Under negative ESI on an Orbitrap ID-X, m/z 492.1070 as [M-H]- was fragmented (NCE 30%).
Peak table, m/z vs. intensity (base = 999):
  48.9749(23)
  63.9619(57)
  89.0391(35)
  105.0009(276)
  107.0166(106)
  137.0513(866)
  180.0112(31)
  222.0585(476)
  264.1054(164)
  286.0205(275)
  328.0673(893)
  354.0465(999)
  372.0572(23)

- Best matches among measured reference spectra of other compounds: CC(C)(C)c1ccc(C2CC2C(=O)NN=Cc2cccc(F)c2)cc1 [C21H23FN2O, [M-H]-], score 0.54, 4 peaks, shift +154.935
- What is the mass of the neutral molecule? 493.1141
- Which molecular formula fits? C22H24FN3O5S2
- Substructures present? amide; sulfone; benzene ring; pyridine; aryl fluoride
- Putative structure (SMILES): CCCS(=O)(=O)c1c(S(=O)(=O)CCC)c2ccccn2c1C(=O)NN=Cc1cccc(F)c1
